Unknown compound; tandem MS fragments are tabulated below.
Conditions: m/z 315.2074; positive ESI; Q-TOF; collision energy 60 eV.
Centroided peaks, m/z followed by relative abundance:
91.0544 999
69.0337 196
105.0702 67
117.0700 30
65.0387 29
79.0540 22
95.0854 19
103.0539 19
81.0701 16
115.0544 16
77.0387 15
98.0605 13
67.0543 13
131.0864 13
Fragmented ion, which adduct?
[M+H]+
Elemental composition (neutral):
C19H26N2O2
Notes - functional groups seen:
amide, benzene ring
Elucidated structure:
O=C(CNC(=O)C1CC1)NC1CCCCC1Cc1ccccc1
